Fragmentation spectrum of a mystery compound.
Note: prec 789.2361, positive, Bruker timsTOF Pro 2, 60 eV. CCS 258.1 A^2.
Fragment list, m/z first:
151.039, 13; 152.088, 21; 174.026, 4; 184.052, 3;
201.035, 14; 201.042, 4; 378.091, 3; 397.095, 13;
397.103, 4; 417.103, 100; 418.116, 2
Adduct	[2M+H]+
Neutral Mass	394.1140
Precursor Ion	C38H35F6N4O8+
Fragments	151.039 C8H7O3+
Formula	C19H17F3N2O4
Rdbe	11
Groups	urea, benzene ring, aryl fluoride
Smiles	c12cc(OC(F)F)c(CNC(=O)NC3CC3c3cccc(F)c3)cc1OCO2
